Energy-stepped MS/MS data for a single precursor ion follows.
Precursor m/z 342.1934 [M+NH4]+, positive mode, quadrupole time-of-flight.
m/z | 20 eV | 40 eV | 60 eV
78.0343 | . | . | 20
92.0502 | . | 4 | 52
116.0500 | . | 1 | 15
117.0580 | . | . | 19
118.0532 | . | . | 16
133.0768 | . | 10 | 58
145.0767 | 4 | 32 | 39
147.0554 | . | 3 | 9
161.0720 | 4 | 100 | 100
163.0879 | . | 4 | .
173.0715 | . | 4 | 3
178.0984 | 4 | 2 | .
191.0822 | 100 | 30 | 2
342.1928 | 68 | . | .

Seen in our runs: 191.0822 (C10H11N2O2+) tops the low-energy scan, 161.0720 (C9H9N2O+) tops the high-energy scan.
What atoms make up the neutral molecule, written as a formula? C18H20N4O2
In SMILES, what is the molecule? CC(C)Oc1ccc(C(=O)N(CCC#N)Cc2ccccn2)cn1
